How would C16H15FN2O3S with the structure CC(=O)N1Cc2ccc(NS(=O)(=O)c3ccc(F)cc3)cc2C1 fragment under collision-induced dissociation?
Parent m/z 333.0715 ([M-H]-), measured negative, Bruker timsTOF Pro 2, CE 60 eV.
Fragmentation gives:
95.030:58[C6H4F-] 111.025:18 130.054:26[C8H6N2-] 131.061:100[C8H7N2-] 133.077:73[C8H9N2-] 158.992:53[C6H4FO2S-] 159.056:14[C9H7N2O-] 173.072:25[C10H9N2O-] 175.088:39[C10H11N2O-] 223.068:59 225.083:40 289.045:81[C14H10FN2O2S-]
CCS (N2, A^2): 188.8
